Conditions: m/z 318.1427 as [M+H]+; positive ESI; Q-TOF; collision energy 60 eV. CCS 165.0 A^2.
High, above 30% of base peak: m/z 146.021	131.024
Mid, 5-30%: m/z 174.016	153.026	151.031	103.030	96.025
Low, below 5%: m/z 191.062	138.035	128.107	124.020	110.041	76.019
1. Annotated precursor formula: C14H19F3N3O2+
2. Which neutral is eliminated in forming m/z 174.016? C7H16N2O
3. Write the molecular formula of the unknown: C14H18F3N3O2
4. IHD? 6
5. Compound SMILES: CC(CN1CCOCC1)NC(=O)c1cccnc1C(F)(F)F
6. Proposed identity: N-[1-(morpholin-4-yl)propan-2-yl]-2-(trifluoromethyl)pyridine-3-carboxamide
